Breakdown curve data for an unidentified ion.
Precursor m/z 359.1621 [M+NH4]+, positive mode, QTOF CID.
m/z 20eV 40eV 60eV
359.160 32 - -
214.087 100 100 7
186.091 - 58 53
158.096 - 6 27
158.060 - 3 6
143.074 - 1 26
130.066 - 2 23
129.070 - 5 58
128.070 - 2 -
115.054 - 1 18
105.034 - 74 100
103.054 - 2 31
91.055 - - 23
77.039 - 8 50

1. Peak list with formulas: 105.034 C7H5O+; 103.054 C8H7+; 91.055 C7H7+; 77.039 C6H5+
2. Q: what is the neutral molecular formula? C16H23NO5S
3. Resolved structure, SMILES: COCc1ccccc1S(=O)(=O)N1CCOC2(CCOCC2)C1
